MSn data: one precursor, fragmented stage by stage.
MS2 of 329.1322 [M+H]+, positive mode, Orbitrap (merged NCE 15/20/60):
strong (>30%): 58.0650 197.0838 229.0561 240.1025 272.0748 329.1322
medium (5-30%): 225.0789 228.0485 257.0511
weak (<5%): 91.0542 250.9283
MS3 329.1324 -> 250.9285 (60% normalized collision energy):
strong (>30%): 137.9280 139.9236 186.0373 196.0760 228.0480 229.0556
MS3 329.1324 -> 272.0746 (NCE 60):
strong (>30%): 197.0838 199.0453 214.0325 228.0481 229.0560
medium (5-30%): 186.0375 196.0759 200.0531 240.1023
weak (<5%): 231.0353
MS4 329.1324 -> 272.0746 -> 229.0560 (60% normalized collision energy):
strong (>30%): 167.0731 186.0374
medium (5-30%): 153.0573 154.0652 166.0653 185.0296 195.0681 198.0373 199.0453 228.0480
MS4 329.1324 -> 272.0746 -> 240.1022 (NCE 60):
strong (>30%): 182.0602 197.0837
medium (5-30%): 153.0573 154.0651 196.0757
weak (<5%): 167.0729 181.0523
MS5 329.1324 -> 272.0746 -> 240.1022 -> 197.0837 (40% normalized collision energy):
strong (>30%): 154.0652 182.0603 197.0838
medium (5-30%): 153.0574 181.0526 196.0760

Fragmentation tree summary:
C18H21N2O2S+ -(C3H7N)-> C15H14NO2S+ -(C2H3O)-> C13H11NOS+
C18H21N2O2S+ -(C3H7N)-> C15H14NO2S+ -(S)-> C15H14NO2+ -(C2H3O)-> C13H11NO+
Candidate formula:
C18H20N2O2S
Class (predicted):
Quinolines and derivatives / Benzoquinolines
SMILES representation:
COc1ccc2nc3ccc(OC)cc3c(SCCCN)c2c1
